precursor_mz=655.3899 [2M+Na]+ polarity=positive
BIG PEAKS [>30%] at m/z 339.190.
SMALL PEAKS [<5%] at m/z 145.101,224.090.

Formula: C15H28N2O5
Fragments: 339.190 C15H28N2NaO5+
Smiles: COC1CCCCN(CC(=O)N(C)CC(C)(CO)CO)C1=O
Name: N-[3-hydroxy-2-(hydroxymethyl)-2-methylpropyl]-2-(3-methoxy-2-oxoazepan-1-yl)-N-methylacetamide
Instrument: Bruker timsTOF Pro 2
Collision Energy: 60 eV
Ccs: 242.4
